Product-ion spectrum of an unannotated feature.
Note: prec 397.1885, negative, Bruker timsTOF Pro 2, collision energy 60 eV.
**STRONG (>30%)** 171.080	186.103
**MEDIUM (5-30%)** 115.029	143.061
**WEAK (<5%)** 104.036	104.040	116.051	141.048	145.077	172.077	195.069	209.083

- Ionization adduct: [M-H]-
- State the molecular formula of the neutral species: C21H26N4O4
- Inferred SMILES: Cc1nn(C)c2nc(C3CC3)cc(C(=O)N3CC(C(=O)O)C(C4CCOC4)C3)c12
